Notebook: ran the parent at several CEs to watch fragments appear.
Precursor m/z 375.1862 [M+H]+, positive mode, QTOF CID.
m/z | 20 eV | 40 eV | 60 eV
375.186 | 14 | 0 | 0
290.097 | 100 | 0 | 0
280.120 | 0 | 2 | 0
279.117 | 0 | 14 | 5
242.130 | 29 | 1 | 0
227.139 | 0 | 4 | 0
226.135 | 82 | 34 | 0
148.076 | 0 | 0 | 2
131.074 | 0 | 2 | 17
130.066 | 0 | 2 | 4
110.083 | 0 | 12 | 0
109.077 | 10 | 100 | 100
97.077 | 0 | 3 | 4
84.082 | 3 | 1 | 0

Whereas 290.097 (C14H16N3O2S+) is the most intense fragment under gentle conditions, 109.077 (C6H9N2+) prevails under harsh ones.
{"fragments": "290.097 C14H16N3O2S+, 279.117 C14H19N2O2S+, 226.135 C14H16N3+, 131.074 C9H9N+, 109.077 C6H9N2+", "formula": "C19H26N4O2S", "smiles": "C1Cc2cc(S(=O)(=O)N3CCCCC3)ccc2N1Cc1cc(C)nn1C", "name": "1-[(1,3-dimethyl-1H-pyrazol-5-yl)methyl]-5-(piperidine-1-sulfonyl)-2,3-dihydro-1H-indole"}
